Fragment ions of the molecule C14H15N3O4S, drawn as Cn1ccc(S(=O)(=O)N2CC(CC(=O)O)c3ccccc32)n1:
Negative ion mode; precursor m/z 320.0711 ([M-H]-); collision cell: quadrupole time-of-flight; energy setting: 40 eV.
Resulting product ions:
81.0462	999	C4H5N2-
116.0504	117	C8H6N-
128.0505	30	C9H6N-
130.0663	404	C9H8N-
132.0819	81	C9H10N-
145.0081	318	C4H5N2O2S-
182.0727	28
276.0813	599	C13H14N3O2S-
